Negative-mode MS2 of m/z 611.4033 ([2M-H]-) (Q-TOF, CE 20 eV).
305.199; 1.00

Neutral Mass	306.2056
Formula	C16H26N4O2
Precursor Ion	C32H51N8O4-
Fragments	305.199 C16H25N4O2-
